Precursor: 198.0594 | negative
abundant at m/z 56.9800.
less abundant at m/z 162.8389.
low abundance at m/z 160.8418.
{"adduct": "[M-H]-", "formula": "C9H13NO2S", "instrument": "Orbitrap ID-X", "collision_energy": "60% (normalized)"}
